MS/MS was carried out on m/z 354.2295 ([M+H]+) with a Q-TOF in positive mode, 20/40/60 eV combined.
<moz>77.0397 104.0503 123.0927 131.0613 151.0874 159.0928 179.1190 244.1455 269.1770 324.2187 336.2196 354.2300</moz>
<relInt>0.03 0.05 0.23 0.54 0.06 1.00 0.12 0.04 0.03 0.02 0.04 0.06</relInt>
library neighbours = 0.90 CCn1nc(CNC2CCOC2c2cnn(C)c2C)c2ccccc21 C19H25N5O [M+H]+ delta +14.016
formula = C20H27N5O
precursor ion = C20H28N5O+
smiles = CCn1nc(CNC2CCOC2c2c(C)nn(C)c2C)c2ccccc21
